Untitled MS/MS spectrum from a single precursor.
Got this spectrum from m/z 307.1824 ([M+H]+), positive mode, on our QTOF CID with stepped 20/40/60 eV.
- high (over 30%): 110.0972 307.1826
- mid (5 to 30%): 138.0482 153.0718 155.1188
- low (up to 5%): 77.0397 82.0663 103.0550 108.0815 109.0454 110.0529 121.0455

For [M+H]+ the neutral molecule weighs 307.1824 - 1.0073 = 306.1751.
Entry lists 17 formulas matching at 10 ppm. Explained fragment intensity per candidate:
C17H23FN2O2 +2.5 ppm, 98%
C17H26N2OS -4.8 ppm, 74%
C20H22N2O +6.2 ppm, 74%
C10H20F2N8O +7.5 ppm, 95%
Since C17H23FN2O2 explains more fragment intensity than any rival, it was chosen (+2.5 ppm, RDBE 7).
Identify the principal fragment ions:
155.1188 C8H15N2O+, loss of C9H9FO
153.0718 C9H10FO+, loss of C8H14N2O
138.0482 C8H7FO+, loss of C9H17N2O
110.0972 C7H12N+, loss of C10H12FNO2
109.0454 C7H6F+, loss of C10H18N2O2; fluorobenzyl
Possible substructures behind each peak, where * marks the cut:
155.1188 *NC(=O)C12CCCN1CCC2
153.0718 *C(C)c1ccc(F)c(OC)c1
110.0972 *C12CCCN1CCC2
Compound: COc1cc(C(C)NC(=O)C23CCCN2CCC3)ccc1F; Formula: C17H23FN2O2
